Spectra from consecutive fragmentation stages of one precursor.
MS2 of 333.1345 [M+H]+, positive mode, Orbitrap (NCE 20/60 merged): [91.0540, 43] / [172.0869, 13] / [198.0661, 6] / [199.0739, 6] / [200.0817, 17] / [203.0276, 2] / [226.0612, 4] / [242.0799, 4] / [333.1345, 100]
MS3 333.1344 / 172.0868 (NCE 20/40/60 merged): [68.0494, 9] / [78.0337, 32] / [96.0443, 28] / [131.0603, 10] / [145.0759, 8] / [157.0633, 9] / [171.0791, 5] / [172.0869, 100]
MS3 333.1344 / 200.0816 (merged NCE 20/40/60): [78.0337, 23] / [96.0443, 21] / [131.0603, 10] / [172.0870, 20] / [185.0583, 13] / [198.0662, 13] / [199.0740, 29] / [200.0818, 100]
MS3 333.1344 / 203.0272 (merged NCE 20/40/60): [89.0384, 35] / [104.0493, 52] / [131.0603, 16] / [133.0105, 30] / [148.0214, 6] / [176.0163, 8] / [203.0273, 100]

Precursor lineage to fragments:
C19H17N4O2+, minus C9H7NO2 gives C10H10N3+
C19H17N4O2+, minus C8H7NO gives C11H10N3O+
Elemental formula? C19H16N4O2. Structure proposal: Cn1c(C(=O)NCc2ccccc2)cc2c(=O)n3ccccc3nc21. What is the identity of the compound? N-benzyl-1-methyl-4-oxo-1,4-dihydropyrido[1,2-a]pyrrolo[2,3-d]pyrimidine-2-carboxamide.
